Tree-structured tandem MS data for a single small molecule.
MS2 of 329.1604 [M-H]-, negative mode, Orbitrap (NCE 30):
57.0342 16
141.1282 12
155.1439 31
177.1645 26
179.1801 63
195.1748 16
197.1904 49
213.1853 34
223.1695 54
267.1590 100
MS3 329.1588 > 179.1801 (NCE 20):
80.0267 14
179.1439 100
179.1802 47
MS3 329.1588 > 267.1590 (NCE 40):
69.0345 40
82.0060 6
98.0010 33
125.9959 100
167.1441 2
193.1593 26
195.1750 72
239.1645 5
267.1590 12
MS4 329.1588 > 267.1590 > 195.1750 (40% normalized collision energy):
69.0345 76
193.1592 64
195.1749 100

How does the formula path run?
C16H25O7- -(CH2O3)-> C15H23O4- -(C2O3)-> C13H23O-
Determine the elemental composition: C16H26O7. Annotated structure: CCCCCCCCCCC1C(=O)OC(C(=O)O)C1(O)C(=O)O.
